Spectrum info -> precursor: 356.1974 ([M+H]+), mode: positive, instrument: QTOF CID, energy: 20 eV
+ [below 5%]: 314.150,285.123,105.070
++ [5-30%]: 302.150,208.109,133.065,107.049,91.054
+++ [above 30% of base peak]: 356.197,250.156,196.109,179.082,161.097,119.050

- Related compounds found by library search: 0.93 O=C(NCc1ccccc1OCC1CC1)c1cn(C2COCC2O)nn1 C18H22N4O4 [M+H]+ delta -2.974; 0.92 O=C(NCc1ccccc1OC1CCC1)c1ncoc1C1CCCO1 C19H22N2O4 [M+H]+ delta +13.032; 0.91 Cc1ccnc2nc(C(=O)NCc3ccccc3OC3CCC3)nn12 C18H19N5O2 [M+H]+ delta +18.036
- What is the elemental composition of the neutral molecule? C20H25N3O3
- Which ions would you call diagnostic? 91.054 = benzyl/tropylium
- Which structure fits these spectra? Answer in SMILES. CC1Cc2c(C(=O)NCc3ccccc3OCC3CC3)n[nH]c2C(C)O1
